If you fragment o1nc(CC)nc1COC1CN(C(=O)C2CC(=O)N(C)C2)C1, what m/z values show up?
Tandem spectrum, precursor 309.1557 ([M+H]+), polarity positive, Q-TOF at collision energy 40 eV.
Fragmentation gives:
Peak m/z:
81.046 83.061 84.045 97.077 98.061 100.040 109.077 110.061 111.056 112.040 113.072 125.072 126.055 138.056 167.082 184.109
norm. int.:
1.00 0.08 0.03 0.03 0.50 0.03 0.72 0.08 0.19 0.03 0.07 0.06 0.11 0.08 0.08 0.05
label:
[C4H5N2+] [C4H7N2+] [C4H6NO+] [C5H9N2+] [C5H8NO+] [C4H6NO2+] [C6H9N2+] [C6H8NO+] [C5H7N2O+] [C5H6NO2+] [C5H9N2O+] [C6H9N2O+] [C6H8NO2+] [C7H8NO2+] [C8H11N2O2+] [C8H14N3O2+]
